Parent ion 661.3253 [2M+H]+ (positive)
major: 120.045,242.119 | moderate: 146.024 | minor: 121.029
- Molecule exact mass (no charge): 330.1580
- Formula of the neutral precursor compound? C18H22N2O4
- Which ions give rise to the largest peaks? 242.119 C15H16NO2+, 146.024 C8H4NO2+, 120.045 C7H6NO+
- Calc. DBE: 9
- Substance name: 2-({4-[2-(cyclohex-1-en-1-yl)acetamido]phenyl}formamido)propanoic acid
- SMILES: C1C=C(CC(=O)Nc2ccc(C(=O)NC(C)C(=O)O)cc2)CCC1
- Instrument: Bruker timsTOF Pro 2
- Which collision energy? 60 eV
- CCS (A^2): 264.3
